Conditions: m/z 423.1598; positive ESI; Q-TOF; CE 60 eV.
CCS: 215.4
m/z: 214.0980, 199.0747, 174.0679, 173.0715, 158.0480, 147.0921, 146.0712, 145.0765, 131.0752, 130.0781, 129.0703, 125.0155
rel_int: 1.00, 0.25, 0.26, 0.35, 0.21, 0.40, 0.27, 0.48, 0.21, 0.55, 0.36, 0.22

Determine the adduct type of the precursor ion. [M+H]+. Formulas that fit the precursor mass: C13H26N8O4S2 (+1.6 ppm), C23H23ClN4O2 (+3.7 ppm), C10H28Cl2N10O2S (+7.3 ppm), C14H31FN2O7S2 (-7.5 ppm), C18H18N10O3 (-9.0 ppm); 197 CHNOPSFCl formulas within 10 ppm. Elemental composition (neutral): C23H23ClN4O2. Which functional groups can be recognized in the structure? amide, benzene ring, pyrazole, aryl chloride. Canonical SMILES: Cc1ccc(-n2nc(C)cc2NC(=O)C(=O)NC(c2ccc(Cl)cc2)C2CC2)cc1.
